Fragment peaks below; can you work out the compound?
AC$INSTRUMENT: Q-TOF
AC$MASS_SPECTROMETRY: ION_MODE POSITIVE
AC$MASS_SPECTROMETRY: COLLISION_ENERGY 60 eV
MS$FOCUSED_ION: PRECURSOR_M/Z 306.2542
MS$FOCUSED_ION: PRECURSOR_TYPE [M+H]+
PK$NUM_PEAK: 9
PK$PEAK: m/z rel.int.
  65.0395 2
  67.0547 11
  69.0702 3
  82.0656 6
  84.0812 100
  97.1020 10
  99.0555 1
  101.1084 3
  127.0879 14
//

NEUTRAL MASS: 305.2467
FRAGMENTS: 127.0879 C6H11N2O+; 101.1084 C5H13N2+; 97.1020 C7H13+; 84.0812 C5H10N+; 82.0656 C5H8N+; 67.0547 C5H7+
DIAGNOSTIC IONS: 84.0812 = tetrahydropyridinium (piperidine type)
FORMULA: C18H31N3O
GROUPS: tertiary amine; urea; piperidine
SMILES: CC1CCC(N2CCC(NC(=O)NC3CC=CC3)CC2)CC1
NAME: 3-(cyclopent-3-en-1-yl)-1-[1-(4-methylcyclohexyl)piperidin-4-yl]urea
